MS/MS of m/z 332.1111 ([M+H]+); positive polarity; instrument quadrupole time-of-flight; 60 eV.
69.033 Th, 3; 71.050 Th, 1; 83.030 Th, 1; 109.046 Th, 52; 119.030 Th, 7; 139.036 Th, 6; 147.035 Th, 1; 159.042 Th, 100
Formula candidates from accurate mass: C18H18FNO2S (-1.2 ppm), C15H16F3NO4 (+2.1 ppm), C15H20Cl2FN3 (+6.0 ppm), C14H22NO4PS (+9.4 ppm); 64 CHNOPSFCl formulas within 10 ppm
Candidate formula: C15H16F3NO4
Formula, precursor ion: C15H17F3NO4+
Name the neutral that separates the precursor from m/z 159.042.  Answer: C7H11NO4
Which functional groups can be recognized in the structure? carboxylic acid, amide, benzene ring, trifluoromethyl
What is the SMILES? c1cc(C(F)(F)F)ccc1CN(CC(=O)O)C(=O)C1CCOC1
